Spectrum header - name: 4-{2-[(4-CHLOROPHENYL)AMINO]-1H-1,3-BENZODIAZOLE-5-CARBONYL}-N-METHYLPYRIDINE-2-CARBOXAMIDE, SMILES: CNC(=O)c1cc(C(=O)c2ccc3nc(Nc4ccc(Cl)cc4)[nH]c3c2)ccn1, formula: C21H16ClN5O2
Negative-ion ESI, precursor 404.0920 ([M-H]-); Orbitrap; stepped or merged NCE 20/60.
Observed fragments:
- Small: 151.0056 / 205.0630 / 345.0526 [C19H10ClN4O-]
- Medium: 236.0687 / 237.0766 [C13H9N4O-] / 240.0317 / 241.0396 / 311.0919 [C19H11N4O-]
- Large: 347.0684 [C19H12ClN4O-] / 404.0904 [C21H15ClN5O2-]
